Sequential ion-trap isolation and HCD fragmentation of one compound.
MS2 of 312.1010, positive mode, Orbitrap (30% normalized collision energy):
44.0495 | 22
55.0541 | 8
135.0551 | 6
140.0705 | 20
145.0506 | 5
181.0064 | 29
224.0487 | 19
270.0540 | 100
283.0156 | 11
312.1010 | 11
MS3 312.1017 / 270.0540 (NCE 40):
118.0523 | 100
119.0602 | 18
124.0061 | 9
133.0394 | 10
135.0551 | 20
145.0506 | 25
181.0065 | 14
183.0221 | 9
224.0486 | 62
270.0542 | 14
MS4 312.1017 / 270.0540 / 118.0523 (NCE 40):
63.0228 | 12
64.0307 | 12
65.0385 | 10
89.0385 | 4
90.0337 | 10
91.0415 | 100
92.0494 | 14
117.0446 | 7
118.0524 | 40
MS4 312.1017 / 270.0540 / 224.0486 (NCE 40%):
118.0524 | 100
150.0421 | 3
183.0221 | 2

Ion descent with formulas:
C13H18N3O4S+, minus C3H6 gives C10H12N3O4S+, minus C3H6NO4S gives C7H6N2+
C13H18N3O4S+, minus C3H6 gives C10H12N3O4S+, minus CH2O2 gives C9H10N3O2S+
Ionization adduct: [M+H]+
Which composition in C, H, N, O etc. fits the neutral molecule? C13H17N3O4S
What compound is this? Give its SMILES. O=C(O)C(C)NS(=O)(=O)c1ccc2c(cnn2C(C)C)c1
